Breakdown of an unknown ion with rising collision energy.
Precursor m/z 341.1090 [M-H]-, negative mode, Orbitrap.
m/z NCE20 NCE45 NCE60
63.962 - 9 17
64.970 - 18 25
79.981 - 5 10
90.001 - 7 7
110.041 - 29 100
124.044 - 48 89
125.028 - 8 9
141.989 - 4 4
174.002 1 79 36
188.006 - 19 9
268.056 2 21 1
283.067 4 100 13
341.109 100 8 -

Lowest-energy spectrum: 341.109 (C14H18FN4O3S-) on top. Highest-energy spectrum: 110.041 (C6H5FN-) on top.
{"fragments": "283.067 C11H12FN4O2S-, 268.056 C11H11FN3O2S-, 124.044 C3H10NO2S-, 110.041 C6H5FN-, 64.970 HO2S-, 63.962 O2S-", "formula": "C14H19FN4O3S", "smiles": "CC(CO)NS(=O)(=O)c1cc(F)ccc1NCc1ccn(C)n1"}
